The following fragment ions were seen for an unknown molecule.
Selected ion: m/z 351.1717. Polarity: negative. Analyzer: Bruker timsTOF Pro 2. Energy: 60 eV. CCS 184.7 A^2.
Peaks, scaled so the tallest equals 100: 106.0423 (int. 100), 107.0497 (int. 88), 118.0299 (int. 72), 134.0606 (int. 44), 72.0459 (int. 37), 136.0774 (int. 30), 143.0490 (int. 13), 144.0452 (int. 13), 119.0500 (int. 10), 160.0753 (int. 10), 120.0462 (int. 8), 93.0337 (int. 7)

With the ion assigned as [M-H]-, the free molecule has mass 351.1717 + 1.0073 = 352.1790.
Got 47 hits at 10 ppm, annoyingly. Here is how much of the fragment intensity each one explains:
C21H24N2O3 +0.8 ppm, 100%
C14H24N8OS -1.1 ppm, 100%
C18H25FN2O4 -2.4 ppm, 100%
C16H25ClN6O +3.2 ppm, 100%
Result: C21H24N2O3 (+0.8 ppm, RDBE 11). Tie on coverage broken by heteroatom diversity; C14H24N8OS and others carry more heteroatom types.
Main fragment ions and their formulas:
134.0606 C8H8NO-, loss of C13H15NO2
118.0299 C7H4NO-, loss of C14H19NO2
107.0497 C7H7O-, loss of C14H16N2O2
106.0423 C7H6O-, loss of C14H17N2O2
72.0459 C3H6NO-, loss of C18H17NO2
Structural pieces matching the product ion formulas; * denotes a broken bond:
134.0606 *N(C)Cc1cccc(O)c1
118.0299 *N(*)Cc1cccc(O)c1
107.0497 *Cc1cccc(O)c1
106.0423 *Cc1cccc(O)c1
What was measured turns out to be CC(=O)N1CCc2ccccc2C1CC(=O)N(C)Cc1cccc(O)c1, i.e. C21H24N2O3.
